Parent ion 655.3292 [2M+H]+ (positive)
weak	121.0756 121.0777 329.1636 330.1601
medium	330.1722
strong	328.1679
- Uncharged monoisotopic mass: 327.1617
- Give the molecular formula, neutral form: C15H25N3O3S
- Elemental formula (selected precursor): C30H51N6O6S2+
- Propose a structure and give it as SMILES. CN(CC1CCc2nccn2C1)S(=O)(=O)CCC1CCCO1
- MS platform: Bruker timsTOF Pro 2
- Which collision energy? 20/40/60 eV combined
- Collision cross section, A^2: 248.3
